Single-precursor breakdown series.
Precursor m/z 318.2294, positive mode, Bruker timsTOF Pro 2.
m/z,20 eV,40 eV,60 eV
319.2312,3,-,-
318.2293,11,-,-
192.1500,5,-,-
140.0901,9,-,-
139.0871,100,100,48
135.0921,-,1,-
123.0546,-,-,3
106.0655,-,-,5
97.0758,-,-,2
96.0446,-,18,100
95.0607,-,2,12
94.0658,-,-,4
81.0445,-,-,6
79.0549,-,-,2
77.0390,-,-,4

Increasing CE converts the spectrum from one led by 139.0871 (C7H11N2O+) to one led by 96.0446 (C5H6NO+).
Ion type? [M+H]+. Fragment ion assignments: 139.0871 C7H11N2O+; 96.0446 C5H6NO+; 95.0607 C5H7N2+. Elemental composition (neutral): C17H27N5O. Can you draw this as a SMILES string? Cc1cc(CN(C)CC2CCCN(C)C2c2cnn(C)c2)no1.
